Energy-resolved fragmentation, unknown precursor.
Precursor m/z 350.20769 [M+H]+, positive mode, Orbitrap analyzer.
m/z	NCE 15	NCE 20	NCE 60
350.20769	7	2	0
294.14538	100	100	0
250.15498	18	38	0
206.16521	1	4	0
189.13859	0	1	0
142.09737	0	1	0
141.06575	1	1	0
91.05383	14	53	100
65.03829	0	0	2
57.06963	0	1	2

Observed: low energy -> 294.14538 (C14H20N3O4+) base peak; high energy -> 91.05383 (C7H7+) base peak.
Product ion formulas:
294.14538 C14H20N3O4+, 250.15498 C13H20N3O2+, 91.05383 C7H7+
MolecularFormula:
C18H27N3O4
Annotation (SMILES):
CC(C)(C)OC(=O)N1CCC(NC(=O)OCc2ccccc2)C(N)C1
